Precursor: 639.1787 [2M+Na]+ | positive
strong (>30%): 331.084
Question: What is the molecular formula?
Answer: C13H16N4O3S
Question: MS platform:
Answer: Bruker timsTOF Pro 2
Question: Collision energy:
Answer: 40 eV
Question: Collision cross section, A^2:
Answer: 236.8
